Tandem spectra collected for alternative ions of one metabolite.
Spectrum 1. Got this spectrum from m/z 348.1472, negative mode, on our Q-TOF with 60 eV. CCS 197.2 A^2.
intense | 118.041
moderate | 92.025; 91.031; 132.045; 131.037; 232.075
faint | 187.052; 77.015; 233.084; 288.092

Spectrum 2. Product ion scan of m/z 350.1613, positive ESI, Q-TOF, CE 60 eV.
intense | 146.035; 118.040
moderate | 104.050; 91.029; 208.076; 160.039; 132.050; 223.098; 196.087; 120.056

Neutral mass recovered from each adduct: 349.1545 from 348.1472 as [M-H]-; 349.1540 from 350.1613 as [M+H]+.
Q: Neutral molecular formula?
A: C19H19N5O2
Q: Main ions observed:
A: from the [M+H]+ precursor, 223.098 C13H11N4+, 160.039 C9H6NO2+, 146.035 C7H4N3O+, 118.040 C6H4N3+, 104.050 C7H6N+
Q: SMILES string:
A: Cc1ccc(C(=O)NCC2CC2)cc1NC(=O)c1cn2cccnc2n1
